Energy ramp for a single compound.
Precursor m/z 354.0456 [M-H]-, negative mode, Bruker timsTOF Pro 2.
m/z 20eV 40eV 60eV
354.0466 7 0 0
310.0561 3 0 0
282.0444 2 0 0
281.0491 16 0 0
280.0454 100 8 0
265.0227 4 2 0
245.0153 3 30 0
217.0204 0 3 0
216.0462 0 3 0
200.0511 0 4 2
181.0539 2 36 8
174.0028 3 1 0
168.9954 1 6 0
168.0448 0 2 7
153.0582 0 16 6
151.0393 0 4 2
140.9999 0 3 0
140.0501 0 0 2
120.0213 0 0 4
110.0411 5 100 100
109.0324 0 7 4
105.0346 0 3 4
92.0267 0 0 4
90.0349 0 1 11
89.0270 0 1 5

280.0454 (C13H11FNO3S-) is most intense at low collision energy but is overtaken by 110.0411 (C6H5FN-) at high collision energy.
- Major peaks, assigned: 280.0454 C13H11FNO3S-, 110.0411 C6H5FN-, 90.0349 C6H4N-
- Candidate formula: C15H14FNO6S
- Assigned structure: COc1cc(S(=O)(=O)Nc2ccccc2F)cc(C(=O)O)c1OC
